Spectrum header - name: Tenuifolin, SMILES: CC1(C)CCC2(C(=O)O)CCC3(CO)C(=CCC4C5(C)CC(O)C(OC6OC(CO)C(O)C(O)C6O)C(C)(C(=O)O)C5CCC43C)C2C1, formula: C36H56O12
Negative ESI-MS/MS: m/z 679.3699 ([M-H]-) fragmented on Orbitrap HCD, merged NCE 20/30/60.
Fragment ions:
strong (>30%): 59.0133 [C2H3O2-] 71.0134 [C3H3O2-] 89.0240 [C3H5O3-] 101.0240 [C4H5O3-] 119.0346 [C4H7O4-] 425.3060 [C28H41O3-] 455.3170 [C29H43O4-]
medium (5-30%): 85.0290 [C4H5O2-] 113.0241 [C5H5O3-] 143.0347 [C6H7O4-] 179.0556 [C6H11O6-] 679.3702 [C36H55O12-]
